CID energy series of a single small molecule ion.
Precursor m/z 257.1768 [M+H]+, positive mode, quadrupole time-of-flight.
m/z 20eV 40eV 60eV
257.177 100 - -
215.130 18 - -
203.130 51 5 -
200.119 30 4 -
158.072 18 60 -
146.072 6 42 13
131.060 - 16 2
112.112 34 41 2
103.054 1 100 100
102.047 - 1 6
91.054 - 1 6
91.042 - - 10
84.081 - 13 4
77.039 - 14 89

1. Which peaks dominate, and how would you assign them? 215.130 C12H15N4+, 203.130 C11H15N4+, 200.119 C12H14N3+, 158.072 C9H8N3+, 146.072 C8H8N3+, 112.112 C7H14N+, 84.081 C5H10N+, 77.039 C6H5+
2. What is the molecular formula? C15H20N4
3. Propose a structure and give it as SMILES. CCN(Cc1ncn(-c2ccccc2)n1)CC1CC1
